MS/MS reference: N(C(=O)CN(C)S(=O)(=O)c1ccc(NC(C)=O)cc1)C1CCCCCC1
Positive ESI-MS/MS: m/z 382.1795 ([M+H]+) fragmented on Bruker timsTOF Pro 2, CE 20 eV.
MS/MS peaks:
198.0230 29
241.0646 100
259.0752 4
286.0863 45
382.1808 29
Collision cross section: 200.5
